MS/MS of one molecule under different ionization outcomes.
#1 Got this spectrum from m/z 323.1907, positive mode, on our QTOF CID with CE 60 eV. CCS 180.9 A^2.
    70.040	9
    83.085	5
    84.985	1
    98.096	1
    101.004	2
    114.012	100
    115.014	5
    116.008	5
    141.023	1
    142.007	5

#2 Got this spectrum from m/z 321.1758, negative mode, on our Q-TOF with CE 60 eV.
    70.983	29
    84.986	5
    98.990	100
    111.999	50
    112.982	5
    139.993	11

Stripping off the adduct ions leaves 322.1834 from 323.1907 as [M+H]+, 322.1831 from 321.1758 as [M-H]-.
FORMULA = C16H26N4OS
FRAGMENTS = from the [M-H]- precursor, 139.993 C4H2N3OS-, 111.999 C3H2N3S-, 84.986 C2HN2S-
SMILES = O=C(CSc1nnc[nH]1)N(C1CCCCC1)C1CCCCC1
